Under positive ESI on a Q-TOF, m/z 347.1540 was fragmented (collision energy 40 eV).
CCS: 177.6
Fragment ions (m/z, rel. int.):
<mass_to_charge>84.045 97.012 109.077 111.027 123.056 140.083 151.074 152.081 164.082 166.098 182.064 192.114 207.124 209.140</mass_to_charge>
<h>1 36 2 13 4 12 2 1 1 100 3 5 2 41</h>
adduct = [M+H]+
formula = C17H22N4O2S
smiles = COc1cc(C)nc(N2CCN(C(=O)CCc3ccsc3)CC2)n1
